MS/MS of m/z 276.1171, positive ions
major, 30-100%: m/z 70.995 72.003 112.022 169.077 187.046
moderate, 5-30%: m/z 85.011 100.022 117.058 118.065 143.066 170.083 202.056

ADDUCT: [M+H]+
NEUTRAL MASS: 275.1092
FORMULA: C14H17N3OS
GROUPS: amide; aniline nitrogen; benzene ring; thiazole
SMILES: CCNC(=O)c1cccc(NCc2nc(C)cs2)c1
INSTRUMENT: Bruker timsTOF Pro 2
COLLISION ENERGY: 60 eV
CCS: 160.1
